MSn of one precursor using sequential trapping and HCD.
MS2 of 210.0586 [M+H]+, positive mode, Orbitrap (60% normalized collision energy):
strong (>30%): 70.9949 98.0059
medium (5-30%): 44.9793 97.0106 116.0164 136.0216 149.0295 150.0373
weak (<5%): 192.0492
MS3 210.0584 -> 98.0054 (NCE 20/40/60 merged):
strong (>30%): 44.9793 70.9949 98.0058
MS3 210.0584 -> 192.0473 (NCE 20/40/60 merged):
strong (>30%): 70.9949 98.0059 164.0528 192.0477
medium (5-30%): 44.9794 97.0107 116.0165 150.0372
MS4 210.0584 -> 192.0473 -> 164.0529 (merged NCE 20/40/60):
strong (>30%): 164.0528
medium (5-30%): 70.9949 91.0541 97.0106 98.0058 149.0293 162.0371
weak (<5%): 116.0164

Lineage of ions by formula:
C10H12NO2S+ -(C6H8O2)-> C4H4NS+
C10H12NO2S+ -(H2O)-> C10H10NOS+ -(CO)-> C9H10NS+
Which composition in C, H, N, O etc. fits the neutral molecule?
C10H11NO2S
Compound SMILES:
C12CCC(c3cscn3)(C1)C2C(=O)O
